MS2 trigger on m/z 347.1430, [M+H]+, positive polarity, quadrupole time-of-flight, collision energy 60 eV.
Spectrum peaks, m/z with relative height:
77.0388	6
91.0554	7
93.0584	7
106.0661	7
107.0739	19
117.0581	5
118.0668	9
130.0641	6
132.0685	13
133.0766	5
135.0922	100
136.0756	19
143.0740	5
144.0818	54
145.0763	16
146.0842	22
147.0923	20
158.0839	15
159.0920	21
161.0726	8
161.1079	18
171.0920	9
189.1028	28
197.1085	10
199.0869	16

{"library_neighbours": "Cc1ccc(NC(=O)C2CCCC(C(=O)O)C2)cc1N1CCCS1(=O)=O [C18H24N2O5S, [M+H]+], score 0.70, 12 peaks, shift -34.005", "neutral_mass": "346.1351", "candidate_formulas": "C18H22N2O3S (+1.8 ppm), C13H17F3N6O2 (-2.3 ppm), C15H21ClF2N4O (-4.3 ppm); 78 CHNOPSFCl formulas within 10 ppm", "formula": "C18H22N2O3S", "fragments": "189.1028 C11H13N2O+, 144.0818 C10H10N+, 135.0922 C8H11N2+", "smiles": "Cc1ccc(NC(=O)C2CC3C=CC2C3)cc1N1CCCS1(=O)=O"}
